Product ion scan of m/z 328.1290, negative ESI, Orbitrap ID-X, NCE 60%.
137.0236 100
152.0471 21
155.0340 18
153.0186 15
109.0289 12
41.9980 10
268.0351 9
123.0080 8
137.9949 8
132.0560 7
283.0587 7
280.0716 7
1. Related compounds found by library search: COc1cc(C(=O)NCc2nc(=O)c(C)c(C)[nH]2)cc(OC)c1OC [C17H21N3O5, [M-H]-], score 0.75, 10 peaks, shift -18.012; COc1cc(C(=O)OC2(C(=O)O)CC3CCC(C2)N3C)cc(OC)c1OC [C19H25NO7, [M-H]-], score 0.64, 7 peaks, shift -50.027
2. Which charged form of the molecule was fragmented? [M-H]-
3. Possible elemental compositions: C17H22ClF2NO (+1.5 ppm), C15H18F3N3O2 (+3.5 ppm), C17H19N3O4 (-3.9 ppm), C9H21ClFN7O3 (-4.8 ppm); 24 CHNOPSFCl formulas within 5 ppm
4. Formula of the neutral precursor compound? C17H19N3O4
5. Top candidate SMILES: O(C)c1cc(C(=O)NN=C(C)c2cccnc2)cc(OC)c1OC
